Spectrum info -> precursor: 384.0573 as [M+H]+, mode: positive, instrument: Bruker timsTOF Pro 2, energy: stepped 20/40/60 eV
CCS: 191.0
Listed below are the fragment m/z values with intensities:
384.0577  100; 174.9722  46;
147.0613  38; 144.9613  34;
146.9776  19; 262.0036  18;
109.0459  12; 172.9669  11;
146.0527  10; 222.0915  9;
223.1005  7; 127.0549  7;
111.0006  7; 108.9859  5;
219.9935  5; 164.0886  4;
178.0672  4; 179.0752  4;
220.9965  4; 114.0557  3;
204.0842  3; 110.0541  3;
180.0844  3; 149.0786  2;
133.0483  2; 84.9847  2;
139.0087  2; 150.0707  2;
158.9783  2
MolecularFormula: C18H16Cl2FNO3
Assigned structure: O=C(COc1ccc(Cl)c(Cl)c1)N1CC(O)CC1c1cccc(F)c1
